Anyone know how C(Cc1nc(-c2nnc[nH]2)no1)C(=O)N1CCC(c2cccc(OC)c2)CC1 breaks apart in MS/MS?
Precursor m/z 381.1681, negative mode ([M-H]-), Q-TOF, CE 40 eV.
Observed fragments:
80.025 2; 108.032 100; 148.015 12; 162.042 15; 190.036 11
Ion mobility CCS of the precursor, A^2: 189.1
